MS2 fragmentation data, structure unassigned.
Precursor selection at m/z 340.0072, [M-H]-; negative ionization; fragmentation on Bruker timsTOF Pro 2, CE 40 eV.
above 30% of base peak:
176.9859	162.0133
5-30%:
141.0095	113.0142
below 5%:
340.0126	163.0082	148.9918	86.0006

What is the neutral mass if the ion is [M-H]-? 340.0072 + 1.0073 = 341.0145 Da.
Taking C15H8ClN5OS from the 108 candidates at 10 ppm (+2.0 ppm error, RDBE 14).
Here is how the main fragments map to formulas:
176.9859 C8H2ClN2O-, loss of C7H5N3S
162.0133 C7H4N3S-, loss of C8H3ClN2O
148.9918 C7H2ClN2-, loss of C8H5N3OS
141.0095 C8HN2O-, loss of C7H6ClN3S
113.0142 C7HN2-, loss of C8H6ClN3OS
Rough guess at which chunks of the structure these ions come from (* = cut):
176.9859 *C(=O)Nc1ccc(C#N)c(Cl)c1
162.0133 *c1cnc(-c2ncccn2)s1
148.9918 *Nc1ccc(C#N)c(Cl)c1
141.0095 *C(=O)Nc1ccc(C#N)c(*)c1
Thus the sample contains N-(3-chloro-4-cyanophenyl)-2-(pyrimidin-2-yl)-1,3-thiazole-5-carboxamide (C15H8ClN5OS), drawn as N#Cc1ccc(NC(=O)c2cnc(-c3ncccn3)s2)cc1Cl.
